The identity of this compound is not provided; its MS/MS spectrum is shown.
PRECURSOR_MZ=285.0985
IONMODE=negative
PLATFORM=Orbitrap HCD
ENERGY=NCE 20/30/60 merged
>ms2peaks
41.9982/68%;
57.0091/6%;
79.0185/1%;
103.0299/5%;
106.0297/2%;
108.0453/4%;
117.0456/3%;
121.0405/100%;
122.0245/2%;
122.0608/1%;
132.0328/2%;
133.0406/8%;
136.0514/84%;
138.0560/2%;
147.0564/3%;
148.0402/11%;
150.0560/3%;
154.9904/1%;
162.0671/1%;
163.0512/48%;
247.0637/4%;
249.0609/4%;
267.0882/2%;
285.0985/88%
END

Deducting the [M-H]- adduct from the precursor gives 285.0985 + 1.0073 = 286.1058 Da.
16 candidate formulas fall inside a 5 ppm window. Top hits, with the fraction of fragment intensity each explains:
C10H18F3N2O2P -0.1 ppm, 24%
C9H15ClN8O +0.1 ppm, 96%
C11H18ClF3N2O -0.7 ppm, 25%
C8H15N8O2P +0.8 ppm, 97%
C14H14N4O3 -2.8 ppm, 98%
Going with C14H14N4O3 here - most fragments fit it, -2.8 ppm off, RDBE 10.
With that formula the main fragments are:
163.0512 C8H7N2O2-, loss of C6H6N2O
148.0402 C8H6NO2-, loss of C6H7N3O
136.0514 C6H6N3O-, loss of C8H7NO2
133.0406 C7H5N2O-, loss of C7H8N2O2
121.0405 C6H5N2O-, loss of C8H8N2O2
103.0299 C6H3N2-, loss of C8H10N2O3
41.9982 CNO-, loss of C13H13N3O2; cyanate
Structural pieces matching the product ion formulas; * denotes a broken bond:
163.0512 *N=Cc1c(CO)cnc(C)c1O
133.0406 *N=Cc1c(*)cnc(C)c1O
121.0405 *NC(=O)c1ccncc1
Identity: Pyridoxal isonicotinoyl hydrazone, C14H14N4O3, structure c1cc(C(=O)NN=Cc2c(CO)cnc(C)c2O)ccn1.
